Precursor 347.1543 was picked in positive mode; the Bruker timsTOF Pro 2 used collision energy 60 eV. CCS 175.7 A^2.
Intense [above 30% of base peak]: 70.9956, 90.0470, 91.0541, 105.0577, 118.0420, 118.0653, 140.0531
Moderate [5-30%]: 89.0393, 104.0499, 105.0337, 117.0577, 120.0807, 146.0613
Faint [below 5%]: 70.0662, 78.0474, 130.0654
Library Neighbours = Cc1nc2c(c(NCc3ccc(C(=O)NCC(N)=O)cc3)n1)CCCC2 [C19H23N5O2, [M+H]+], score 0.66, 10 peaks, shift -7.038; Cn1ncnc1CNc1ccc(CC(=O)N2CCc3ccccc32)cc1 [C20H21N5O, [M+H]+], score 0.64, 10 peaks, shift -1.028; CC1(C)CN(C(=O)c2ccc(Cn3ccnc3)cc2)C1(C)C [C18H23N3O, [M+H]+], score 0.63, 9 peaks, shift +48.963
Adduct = [M+H]+
Formula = C17H22N4O2S
Precursor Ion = C17H23N4O2S+
Fragments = 146.0613 C9H8NO+, 140.0531 C7H10NS+, 118.0653 C8H8N+, 105.0577 C7H7N+, 104.0499 C7H6N+, 91.0541 C7H7+, 90.0470 C7H6+, 89.0393 C7H5+
Rdbe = 9
Smiles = C(NC(=O)c1ccc(CNCc2csc(C(C)C)n2)cc1)C(N)=O
